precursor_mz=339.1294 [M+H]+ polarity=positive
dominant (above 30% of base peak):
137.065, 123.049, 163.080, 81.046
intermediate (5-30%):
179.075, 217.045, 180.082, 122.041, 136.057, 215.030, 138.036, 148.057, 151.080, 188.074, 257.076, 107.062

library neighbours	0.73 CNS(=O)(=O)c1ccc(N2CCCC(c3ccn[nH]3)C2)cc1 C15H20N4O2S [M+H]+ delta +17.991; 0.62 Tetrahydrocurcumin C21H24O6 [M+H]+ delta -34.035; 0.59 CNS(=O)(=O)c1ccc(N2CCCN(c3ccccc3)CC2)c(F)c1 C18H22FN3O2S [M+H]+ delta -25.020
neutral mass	338.1213
formula	C15H19FN4O2S
smiles	CNS(=O)(=O)c1ccc(N2CCCC(c3ccn[nH]3)C2)c(F)c1
instrument	Bruker timsTOF Pro 2
collision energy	60 eV
ccs	177.9
